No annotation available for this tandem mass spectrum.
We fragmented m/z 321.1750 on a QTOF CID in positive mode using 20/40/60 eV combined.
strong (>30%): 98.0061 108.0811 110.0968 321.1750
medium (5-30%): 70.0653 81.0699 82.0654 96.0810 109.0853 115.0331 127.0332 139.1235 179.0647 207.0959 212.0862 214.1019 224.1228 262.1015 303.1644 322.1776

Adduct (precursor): [M+H]+
What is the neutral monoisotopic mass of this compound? 320.1671
Which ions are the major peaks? 110.0968 C7H12N+; 108.0811 C7H10N+; 98.0061 C4H4NS+
Give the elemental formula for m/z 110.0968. C7H12N+
Formula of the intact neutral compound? C16H24N4OS
Determine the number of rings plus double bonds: 7
Which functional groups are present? amide, secondary amine, piperidine, thiazole
Structure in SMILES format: O=C(CNC1CC1)N(Cc1nccs1)C1CC12CCNCC2
